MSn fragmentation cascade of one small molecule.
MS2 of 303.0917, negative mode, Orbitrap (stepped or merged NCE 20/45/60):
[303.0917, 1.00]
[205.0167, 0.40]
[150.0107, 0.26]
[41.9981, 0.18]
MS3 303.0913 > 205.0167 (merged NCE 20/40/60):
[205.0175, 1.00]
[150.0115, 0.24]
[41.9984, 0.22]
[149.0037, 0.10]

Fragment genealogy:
C16H16ClN2O2- -(C6H10O)-> C10H6ClN2O-
Adduct	[M-H]-
Formula	C16H17ClN2O2
Smiles	c12ccc(Cl)cc1[nH]c(C(=O)N1CC(C3CCOC3)C1)c2
